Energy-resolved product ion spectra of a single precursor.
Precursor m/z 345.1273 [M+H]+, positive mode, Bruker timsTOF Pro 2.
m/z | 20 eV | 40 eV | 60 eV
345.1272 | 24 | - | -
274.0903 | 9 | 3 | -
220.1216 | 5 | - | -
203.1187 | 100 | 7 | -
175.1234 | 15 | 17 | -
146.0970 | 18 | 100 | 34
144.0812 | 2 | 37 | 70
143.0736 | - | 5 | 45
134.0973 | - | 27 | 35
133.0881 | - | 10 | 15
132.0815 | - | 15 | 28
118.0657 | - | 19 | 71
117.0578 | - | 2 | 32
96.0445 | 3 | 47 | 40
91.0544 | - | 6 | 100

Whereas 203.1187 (C12H15N2O+) is the most intense fragment under gentle conditions, 91.0544 (C7H7+) prevails under harsh ones.
Top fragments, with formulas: 203.1187 C12H15N2O+; 175.1234 C11H15N2+; 146.0970 C10H12N+; 144.0812 C10H10N+; 143.0736 C10H9N+; 134.0973 C9H12N+; 132.0815 C9H10N+; 118.0657 C8H8N+. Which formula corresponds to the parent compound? C18H20N2O3S. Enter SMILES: CN1CCC(Nc2cccc(CS(=O)(=O)c3ccccc3)c2)C1=O.
